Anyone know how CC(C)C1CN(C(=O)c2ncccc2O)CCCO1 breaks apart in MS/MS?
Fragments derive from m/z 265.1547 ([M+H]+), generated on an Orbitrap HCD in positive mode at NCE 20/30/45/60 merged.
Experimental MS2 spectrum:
Low [up to 5%]: 56.0493, 70.0649, 88.0755, 121.0395
Mid [5 to 30%]: 44.0494, 58.0650, 69.0697, 126.1276, 144.1382, 197.0924, 209.0925
High [over 30%]: 112.0391, 140.0341, 151.0501, 179.0818, 265.1551
